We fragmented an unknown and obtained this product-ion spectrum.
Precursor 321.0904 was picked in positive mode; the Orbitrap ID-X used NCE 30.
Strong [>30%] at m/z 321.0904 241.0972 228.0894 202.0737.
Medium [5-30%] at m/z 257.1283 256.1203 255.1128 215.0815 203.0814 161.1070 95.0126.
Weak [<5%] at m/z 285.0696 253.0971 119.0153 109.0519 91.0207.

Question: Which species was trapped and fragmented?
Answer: [M+H]+
Question: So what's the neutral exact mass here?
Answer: 320.0831
Question: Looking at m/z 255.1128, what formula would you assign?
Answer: C15H15N2O2+
Question: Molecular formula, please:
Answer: C15H16N2O4S
Question: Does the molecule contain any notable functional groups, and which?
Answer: amide; aniline nitrogen; sulfonamide; benzene ring; furan
Question: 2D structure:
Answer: O=C(Nc1ccc(N2CCCCS2(=O)=O)cc1)c1ccco1
